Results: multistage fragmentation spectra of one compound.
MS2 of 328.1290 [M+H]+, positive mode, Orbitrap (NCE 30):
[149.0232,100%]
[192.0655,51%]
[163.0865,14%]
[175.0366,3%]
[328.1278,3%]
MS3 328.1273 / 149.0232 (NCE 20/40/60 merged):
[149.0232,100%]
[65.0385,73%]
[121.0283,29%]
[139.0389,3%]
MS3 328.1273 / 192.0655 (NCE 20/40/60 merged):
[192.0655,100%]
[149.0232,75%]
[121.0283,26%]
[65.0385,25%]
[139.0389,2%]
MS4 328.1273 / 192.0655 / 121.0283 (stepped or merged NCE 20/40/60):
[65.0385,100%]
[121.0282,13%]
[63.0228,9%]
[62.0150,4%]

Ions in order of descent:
C17H18N3O4+, minus C9H13N3O gives C8H5O3+
C17H18N3O4+, minus C7H8N2O gives C10H10NO3+, minus C3H5NO gives C7H5O2+
Q: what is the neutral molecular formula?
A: C17H17N3O4
Q: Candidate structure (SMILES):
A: c1cc(=O)n(CCNC(=O)c2ccc3c(c2)OCO3)nc1C1CC1
